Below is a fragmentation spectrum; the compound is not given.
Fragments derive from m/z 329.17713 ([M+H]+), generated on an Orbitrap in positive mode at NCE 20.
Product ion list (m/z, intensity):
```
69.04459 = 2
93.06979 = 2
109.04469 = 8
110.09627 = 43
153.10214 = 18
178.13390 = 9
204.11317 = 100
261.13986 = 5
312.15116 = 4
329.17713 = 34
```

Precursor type [M+H]+; M(neutral) = 329.17713 - 1.0073 = 328.1699 Da.
formula_candidates=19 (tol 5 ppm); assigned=C18H21FN4O; error=-0.3 ppm; rdbe=10
Fragment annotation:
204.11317 C11H14N3O+, loss of C7H8FN
178.13390 C10H16N3+, loss of C8H6FNO
153.10214 C8H13N2O+, loss of C10H9FN2
110.09627 C7H12N+, loss of C11H10FN3O
109.04469 C7H6F+, loss of C11H16N4O; fluorobenzyl
Explained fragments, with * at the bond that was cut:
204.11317 *C(=O)N1C2CCC1CC(n1cccn1)C2
178.13390 *N1C2CCC1CC(n1cccn1)C2
153.10214 *NC(=O)N1C2CCC1CC(*)C2
110.09627 *C1CC2CCC(C1)N2*
Our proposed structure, O=C(NCc1ccc(F)cc1)N1C2CCC1CC(n1cccn1)C2, matches the formula C18H21FN4O.
